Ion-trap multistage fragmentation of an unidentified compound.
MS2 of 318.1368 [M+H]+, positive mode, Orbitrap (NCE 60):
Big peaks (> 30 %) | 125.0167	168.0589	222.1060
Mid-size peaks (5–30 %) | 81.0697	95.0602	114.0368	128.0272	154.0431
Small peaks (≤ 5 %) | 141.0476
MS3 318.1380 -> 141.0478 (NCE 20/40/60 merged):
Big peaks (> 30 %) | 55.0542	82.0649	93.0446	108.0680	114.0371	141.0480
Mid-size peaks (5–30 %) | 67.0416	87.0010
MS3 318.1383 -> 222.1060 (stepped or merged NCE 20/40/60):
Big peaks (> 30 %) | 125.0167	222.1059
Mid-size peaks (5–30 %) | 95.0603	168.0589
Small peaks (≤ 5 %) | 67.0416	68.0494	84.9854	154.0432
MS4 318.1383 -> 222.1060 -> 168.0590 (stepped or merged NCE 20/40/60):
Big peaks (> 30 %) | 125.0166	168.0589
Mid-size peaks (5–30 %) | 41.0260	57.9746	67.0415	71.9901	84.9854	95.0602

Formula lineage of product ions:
C15H20N5OS+ -(C4H4N2O)-> C11H16N3S+ -(C4H6)-> C7H10N3S+
Question: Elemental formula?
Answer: C15H19N5OS
Question: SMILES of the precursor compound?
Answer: N1(c2nnc(C3CC3)s2)CCCC(COc2ncccn2)C1
